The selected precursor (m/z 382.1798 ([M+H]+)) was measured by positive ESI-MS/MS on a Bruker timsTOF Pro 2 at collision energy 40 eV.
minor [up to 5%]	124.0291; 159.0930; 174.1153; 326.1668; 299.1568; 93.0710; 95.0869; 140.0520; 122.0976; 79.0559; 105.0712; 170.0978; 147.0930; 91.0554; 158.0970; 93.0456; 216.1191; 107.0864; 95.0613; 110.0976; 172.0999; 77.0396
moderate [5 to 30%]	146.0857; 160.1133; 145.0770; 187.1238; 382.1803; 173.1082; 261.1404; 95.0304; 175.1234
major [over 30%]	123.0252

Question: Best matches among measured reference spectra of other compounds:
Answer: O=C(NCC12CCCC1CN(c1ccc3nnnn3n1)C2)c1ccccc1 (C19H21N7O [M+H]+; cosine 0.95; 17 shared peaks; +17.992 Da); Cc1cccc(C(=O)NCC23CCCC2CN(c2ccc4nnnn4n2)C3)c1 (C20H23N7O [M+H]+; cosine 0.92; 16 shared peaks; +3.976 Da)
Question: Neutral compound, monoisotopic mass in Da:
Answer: 381.1713
Question: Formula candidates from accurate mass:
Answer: C19H20FN7O (+3.1 ppm), C15H25F6NO3 (-3.5 ppm), C12H27ClF3N5O3 (-7.7 ppm); 73 CHNOPSFCl formulas within 10 ppm
Question: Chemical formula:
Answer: C19H20FN7O
Question: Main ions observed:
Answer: 261.1404 C15H18FN2O+; 140.0520 C7H7FNO+; 123.0252 C7H4FO+; 95.0869 C7H11+; 95.0304 C6H4F+
Question: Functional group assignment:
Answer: amide, benzene ring, pyrrolidine, aryl fluoride
Question: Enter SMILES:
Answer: Fc1ccccc1C(=O)NCC12CCCC1CN(c1ccc3nnnn3n1)C2
